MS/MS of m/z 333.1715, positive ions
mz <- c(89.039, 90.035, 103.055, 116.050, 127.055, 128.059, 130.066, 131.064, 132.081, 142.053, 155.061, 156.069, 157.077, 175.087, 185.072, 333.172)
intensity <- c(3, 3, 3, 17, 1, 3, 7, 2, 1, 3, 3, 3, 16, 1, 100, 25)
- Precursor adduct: [M+H]+
- Neutral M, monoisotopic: 332.1637
- Formulas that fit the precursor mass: C14H25ClF4N2 (0.0 ppm), C20H20N4O (+1.5 ppm), C16H28O5S (-4.6 ppm); 42 CHNOPSFCl formulas within 10 ppm
- Give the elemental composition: C20H20N4O
- Formula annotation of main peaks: 185.072 C11H9N2O+, 157.077 C10H9N2+, 156.069 C10H8N2+, 130.066 C9H8N+, 116.050 C8H6N+, 89.039 C7H5+
- Functional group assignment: amide, benzene ring, pyridine, pyrrolidine, pyrazole
- Can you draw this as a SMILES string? Cc1ccnn1-c1ccc(C(=O)N2CCCC2c2ccccn2)cc1
- Which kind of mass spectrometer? Bruker timsTOF Pro 2
- Which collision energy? 20/40/60 eV combined
- CCS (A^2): 186.1
